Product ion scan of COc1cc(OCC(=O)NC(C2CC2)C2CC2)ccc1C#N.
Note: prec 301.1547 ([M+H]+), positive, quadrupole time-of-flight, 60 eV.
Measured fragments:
strong (>30%): 77.039 102.035 117.022
medium (5-30%): 79.055 80.062 89.026 91.055 93.070 95.086 104.051 123.045 135.032
Ion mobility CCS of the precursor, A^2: 180.2
